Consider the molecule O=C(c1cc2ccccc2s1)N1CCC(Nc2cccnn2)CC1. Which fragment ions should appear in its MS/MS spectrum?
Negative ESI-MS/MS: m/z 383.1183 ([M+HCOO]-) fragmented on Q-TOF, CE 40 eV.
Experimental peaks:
**S, >30%** 133.0125 [C8H5S-]
**M, 5-30%** 94.0401 [C4H4N3-] 108.0444 [C6H6NO-] 337.1128 [C18H17N4OS-]
**W, <5%** 337.1034
